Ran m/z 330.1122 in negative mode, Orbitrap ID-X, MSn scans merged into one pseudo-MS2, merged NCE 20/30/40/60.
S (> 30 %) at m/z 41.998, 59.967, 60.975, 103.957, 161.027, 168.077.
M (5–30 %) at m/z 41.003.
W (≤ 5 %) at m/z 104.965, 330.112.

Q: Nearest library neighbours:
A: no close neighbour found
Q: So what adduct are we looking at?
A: [M-H]-
Q: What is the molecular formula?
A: C13H21N3O5S
Q: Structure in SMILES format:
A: CC(C)(C)S(=O)(=O)CC(=O)N1CCCC(c2n[nH]c(=O)o2)C1
